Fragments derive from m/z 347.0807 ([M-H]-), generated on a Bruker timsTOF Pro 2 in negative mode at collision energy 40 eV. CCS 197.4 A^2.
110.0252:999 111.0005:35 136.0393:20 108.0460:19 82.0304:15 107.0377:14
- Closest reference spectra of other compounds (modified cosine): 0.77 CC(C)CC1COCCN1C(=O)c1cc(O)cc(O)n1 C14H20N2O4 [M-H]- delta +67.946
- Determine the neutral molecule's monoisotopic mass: 348.0877
- Formulas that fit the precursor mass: C17H17ClN2O4 (+0.8 ppm), C10H14ClFN8O3 (+5.3 ppm), C14H17FO9 (+6.7 ppm), C17H17ClF4O (-7.0 ppm), C10H16N6O6S (+8.0 ppm); 109 CHNOPSFCl formulas within 10 ppm
- Predicted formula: C17H17ClN2O4
- Major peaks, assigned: 111.0005 C6H4Cl-, 110.0252 C5H4NO2-
- Which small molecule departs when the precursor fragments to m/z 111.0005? C11H12N2O4
- Suggested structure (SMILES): CN1CCC(NC(=O)c2cc(C(=O)O)co2)C1c1ccc(Cl)cc1
